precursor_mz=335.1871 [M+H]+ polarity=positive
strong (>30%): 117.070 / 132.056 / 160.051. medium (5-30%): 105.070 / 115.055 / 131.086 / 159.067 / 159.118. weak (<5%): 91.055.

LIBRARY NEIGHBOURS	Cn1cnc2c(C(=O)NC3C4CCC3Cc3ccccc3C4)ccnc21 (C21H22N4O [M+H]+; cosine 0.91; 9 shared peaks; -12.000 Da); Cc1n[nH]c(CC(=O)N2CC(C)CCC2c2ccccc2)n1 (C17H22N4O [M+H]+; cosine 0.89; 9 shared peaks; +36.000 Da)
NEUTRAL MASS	334.1794
FORMULA	C20H22N4O
FRAGMENTS	160.051 C8H6N3O+; 159.118 C12H15+; 159.067 C8H7N4+; 132.056 C7H6N3+; 131.086 C10H11+; 117.070 C9H9+; 115.055 C9H7+; 105.070 C8H9+
SMILES	Cn1cnc2c(C(=O)NCC3CCc4ccccc4CC3)ccnc21
INSTRUMENT	Bruker timsTOF Pro 2
COLLISION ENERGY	40 eV
CCS	190.1
